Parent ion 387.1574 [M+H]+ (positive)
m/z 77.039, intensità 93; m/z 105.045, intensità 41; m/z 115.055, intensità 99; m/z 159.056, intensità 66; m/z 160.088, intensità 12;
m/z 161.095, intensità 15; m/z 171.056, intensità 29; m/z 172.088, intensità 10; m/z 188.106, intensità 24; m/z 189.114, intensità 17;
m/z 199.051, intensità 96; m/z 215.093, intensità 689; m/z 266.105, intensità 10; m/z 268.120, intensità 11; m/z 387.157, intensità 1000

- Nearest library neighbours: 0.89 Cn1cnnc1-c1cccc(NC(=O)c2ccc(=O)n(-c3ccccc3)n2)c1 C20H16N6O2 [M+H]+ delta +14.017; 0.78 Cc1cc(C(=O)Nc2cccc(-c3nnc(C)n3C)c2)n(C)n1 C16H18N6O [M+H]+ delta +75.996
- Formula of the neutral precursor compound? C21H18N6O2
- Informative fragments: 77.039 = phenyl
- Propose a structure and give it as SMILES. Cc1nnc(-c2cccc(NC(=O)c3ccc(=O)n(-c4ccccc4)n3)c2)n1C
- Instrument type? Bruker timsTOF Pro 2
- Which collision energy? 20/40/60 eV combined
- Collision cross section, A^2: 204.1
